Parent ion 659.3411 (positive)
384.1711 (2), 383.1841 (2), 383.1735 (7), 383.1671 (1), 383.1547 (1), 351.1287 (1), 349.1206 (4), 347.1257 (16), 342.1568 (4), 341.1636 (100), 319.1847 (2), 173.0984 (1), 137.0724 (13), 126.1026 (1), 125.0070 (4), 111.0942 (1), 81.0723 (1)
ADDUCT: [2M+Na]+
FORMULA: C18H23FN2O2
PRECURSOR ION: C36H46F2N4NaO4+
SMILES: CC1(C)C(NC(=O)NC2CCc3cc(F)ccc32)C2CCOC21
INSTRUMENT: Bruker timsTOF Pro 2
COLLISION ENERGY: stepped 20/40/60 eV
CCS: 252.4
